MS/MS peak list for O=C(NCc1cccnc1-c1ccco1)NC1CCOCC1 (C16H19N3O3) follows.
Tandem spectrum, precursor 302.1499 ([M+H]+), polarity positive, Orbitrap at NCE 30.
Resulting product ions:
85.0647 <0.04>
102.0913 <0.07>
130.0652 <0.03>
158.0602 <0.21>
175.0869 <0.06>
201.0662 <1.00>
302.1501 <0.23>
